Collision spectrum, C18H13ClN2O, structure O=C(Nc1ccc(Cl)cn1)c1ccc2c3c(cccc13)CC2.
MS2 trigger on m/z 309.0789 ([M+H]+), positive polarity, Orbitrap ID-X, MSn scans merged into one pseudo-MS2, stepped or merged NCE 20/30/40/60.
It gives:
152.0619:74 [C12H8+]; 153.0697:16 [C12H9+]; 169.0647:6 [C12H9O+]; 171.0804:29
181.0647:100 [C13H9O+]; 181.0763:35; 291.0684:7 [C18H12ClN2+]; 309.0788:29 [C18H14ClN2O+]
